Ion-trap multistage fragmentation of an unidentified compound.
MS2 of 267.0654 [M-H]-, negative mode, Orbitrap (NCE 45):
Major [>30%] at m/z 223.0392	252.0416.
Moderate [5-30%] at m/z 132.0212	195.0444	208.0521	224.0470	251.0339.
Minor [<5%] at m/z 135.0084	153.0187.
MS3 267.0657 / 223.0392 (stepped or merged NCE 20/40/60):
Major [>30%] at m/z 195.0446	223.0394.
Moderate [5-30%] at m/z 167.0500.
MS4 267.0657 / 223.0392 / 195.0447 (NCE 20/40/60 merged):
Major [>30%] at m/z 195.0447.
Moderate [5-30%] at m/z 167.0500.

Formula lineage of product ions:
C16H11O4-, minus C2H4O gives C14H7O3-, minus CO gives C13H7O2-
Which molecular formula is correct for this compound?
C16H12O4
Which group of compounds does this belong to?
O-methylated isoflavonoids
Biosynthetic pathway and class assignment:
Shikimates and Phenylpropanoids / Isoflavonoids / Isoflavones
Structure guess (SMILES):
COc1ccc(-c2coc3cc(O)ccc3c2=O)cc1
Record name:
formononetin
Where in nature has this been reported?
Trifolium pratense, Dalbergia odorifera, Sophora flavescens and 140 more
